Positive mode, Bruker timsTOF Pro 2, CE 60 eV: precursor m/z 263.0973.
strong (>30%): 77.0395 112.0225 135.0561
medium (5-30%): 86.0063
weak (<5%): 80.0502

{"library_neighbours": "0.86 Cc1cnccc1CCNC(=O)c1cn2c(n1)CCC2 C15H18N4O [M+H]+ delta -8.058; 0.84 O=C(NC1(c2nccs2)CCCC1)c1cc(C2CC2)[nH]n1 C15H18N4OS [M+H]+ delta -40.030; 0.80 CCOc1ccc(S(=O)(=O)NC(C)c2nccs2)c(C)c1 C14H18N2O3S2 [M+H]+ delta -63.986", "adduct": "[M+H]+", "formula": "C12H14N4OS", "fragments": "135.0561 C7H7N2O+, 112.0225 C5H6NS+, 86.0063 C3H4NS+", "smiles": "CC(NC(=O)c1cc(C2CC2)[nH]n1)c1nccs1"}
